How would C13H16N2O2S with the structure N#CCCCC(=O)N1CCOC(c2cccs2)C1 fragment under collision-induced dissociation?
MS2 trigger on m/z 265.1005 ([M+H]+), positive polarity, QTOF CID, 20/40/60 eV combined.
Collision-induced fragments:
80.051 <4>
86.061 <9>
96.045 <11>
97.012 <15>
99.027 <6>
111.027 <6>
118.066 <5>
124.021 <3>
125.031 <18>
138.038 <5>
140.071 <23>
152.054 <7>
169.057 <8>
170.064 <100>
247.091 <6>
265.101 <30>
